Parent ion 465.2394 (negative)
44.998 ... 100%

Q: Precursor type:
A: [M+HCOO]-
Q: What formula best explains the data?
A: C26H32N2O3
Q: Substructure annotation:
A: amide; alcohol; benzene ring; pyrrolidine
Q: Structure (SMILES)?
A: O=C(C1CC2CCCCC2N1C(=O)c1ccc2ccccc2c1)N1CCCC(O)CC1
Q: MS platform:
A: Orbitrap ID-X
Q: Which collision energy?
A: 15% (normalized)
